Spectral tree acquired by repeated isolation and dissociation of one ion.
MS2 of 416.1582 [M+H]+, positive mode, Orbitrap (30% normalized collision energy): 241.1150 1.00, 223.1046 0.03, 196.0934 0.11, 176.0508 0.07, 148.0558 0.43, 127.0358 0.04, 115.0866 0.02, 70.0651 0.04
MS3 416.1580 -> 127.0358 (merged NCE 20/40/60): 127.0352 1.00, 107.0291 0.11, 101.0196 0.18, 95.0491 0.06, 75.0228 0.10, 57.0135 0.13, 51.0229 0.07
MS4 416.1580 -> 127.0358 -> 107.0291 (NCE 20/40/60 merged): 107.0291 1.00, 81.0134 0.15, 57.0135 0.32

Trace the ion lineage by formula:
C22H21F3N3O2+ -(C15H16FN3O2)-> C7H5F2+ -(FH)-> C7H4F+
Q: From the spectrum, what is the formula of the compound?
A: C22H20F3N3O2
Q: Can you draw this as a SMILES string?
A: c1(F)ccc2[nH]cc(CC(=O)NC3CCCN(Cc4ccc(F)cc4F)C3=O)c2c1
